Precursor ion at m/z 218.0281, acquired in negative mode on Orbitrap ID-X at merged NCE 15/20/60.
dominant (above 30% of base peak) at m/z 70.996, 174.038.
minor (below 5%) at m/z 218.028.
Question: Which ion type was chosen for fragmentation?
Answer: [M-H]-
Question: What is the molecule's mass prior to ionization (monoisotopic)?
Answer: 219.0354
Question: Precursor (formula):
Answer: C11H8NO2S-
Question: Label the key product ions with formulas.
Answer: 174.038 C10H8NS-
Question: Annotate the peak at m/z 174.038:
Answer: C10H8NS-
Question: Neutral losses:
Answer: CO2 (carbon dioxide) to 174.038
Question: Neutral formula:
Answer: C11H9NO2S
Question: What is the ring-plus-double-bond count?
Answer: 8
Question: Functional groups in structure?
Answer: carboxylic acid; benzene ring; thiazole
Question: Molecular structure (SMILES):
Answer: Cc1nc(-c2ccccc2)sc1C(=O)O
